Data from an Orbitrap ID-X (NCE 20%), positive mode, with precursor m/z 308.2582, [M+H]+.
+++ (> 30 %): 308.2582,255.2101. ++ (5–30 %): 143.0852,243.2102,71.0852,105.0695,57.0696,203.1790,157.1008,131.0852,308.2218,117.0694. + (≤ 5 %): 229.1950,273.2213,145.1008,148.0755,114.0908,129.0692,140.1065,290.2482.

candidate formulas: C19H33NO2 (-0.7 ppm), C14H34ClN5 (+2.1 ppm), C12H33N7S (-2.9 ppm), C12H30FN7O (+4.4 ppm); 5 CHNOPSFCl formulas within 5 ppm
formula: C19H33NO2
precursor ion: C19H34NO2+
diagnostic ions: 57.0696 = butyl cation
rdbe: 4
class: Amines
smiles: C(O)C(N)(CO)CCc1ccc(CCCCCCCC)cc1
name: Fingolimod
